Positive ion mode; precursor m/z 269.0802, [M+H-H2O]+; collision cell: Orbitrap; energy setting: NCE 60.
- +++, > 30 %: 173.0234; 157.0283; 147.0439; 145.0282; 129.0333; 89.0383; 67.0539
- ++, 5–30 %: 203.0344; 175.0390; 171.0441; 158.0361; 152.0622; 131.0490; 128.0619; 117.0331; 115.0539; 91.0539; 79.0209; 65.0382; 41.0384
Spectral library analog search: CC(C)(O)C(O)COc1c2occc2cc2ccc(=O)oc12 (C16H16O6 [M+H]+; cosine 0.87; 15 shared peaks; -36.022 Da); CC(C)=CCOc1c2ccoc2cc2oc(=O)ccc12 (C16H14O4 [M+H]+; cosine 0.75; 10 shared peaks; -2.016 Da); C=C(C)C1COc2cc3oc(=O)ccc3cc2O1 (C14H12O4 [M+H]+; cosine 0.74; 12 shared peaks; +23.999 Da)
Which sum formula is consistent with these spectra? C16H14O5
Name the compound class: Furanocoumarins
Biosynthetic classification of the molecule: Shikimates and Phenylpropanoids > Coumarins
What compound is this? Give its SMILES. o1c(=O)ccc2cc3ccoc3c(OCC3OC3(C)C)c12
Can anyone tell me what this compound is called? Heraclenin
